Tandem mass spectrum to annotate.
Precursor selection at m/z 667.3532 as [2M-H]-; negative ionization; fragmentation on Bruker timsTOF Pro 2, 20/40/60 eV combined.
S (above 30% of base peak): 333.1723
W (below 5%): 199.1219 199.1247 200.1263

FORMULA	C20H22N4O
SMILES	c1(C2CCN(C(=O)c3n[nH]c4c3CCC4)CC2)c[nH]c2ccccc12
